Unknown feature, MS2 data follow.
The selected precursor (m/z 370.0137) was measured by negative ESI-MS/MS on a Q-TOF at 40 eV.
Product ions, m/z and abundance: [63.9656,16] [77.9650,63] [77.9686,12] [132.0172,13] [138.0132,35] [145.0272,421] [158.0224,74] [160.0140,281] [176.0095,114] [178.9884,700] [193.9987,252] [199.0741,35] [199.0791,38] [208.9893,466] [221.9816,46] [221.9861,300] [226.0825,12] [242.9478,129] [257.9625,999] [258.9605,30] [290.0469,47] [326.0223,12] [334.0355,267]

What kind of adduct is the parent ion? [M-H]-
Enter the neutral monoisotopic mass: 371.0206
Top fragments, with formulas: 208.9893 C7H4F3O2S-; 178.9884 C7H3ClF3-; 145.0272 C7H4F3-
Identify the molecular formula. C13H13ClF3NO4S
Note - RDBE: 6
Which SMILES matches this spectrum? O=C(O)C1CCN(S(=O)(=O)c2cc(C(F)(F)F)ccc2Cl)CC1
So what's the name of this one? 1-[2-chloro-5-(trifluoromethyl)benzenesulfonyl]piperidine-4-carboxylic acid
